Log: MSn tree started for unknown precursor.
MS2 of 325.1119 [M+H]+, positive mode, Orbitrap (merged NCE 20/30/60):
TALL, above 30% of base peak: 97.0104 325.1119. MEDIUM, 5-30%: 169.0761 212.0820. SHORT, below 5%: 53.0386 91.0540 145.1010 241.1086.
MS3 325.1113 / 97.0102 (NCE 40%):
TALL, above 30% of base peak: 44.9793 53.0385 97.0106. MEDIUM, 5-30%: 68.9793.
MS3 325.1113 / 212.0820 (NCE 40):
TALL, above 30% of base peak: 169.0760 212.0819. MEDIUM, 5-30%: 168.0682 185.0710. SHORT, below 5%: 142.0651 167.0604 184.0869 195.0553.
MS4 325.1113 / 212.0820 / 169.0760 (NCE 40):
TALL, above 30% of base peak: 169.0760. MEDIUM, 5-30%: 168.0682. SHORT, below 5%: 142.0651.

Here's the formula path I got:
C17H17N4OS+, minus C12H12N4O gives C5H5S+
C17H17N4OS+, minus C5H7NS gives C12H10N3O+, minus CHNO gives C11H9N2+
What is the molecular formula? C17H16N4OS
Give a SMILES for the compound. c1ccc(CNC(=O)NCc2cccnc2-c2cccnc2)s1
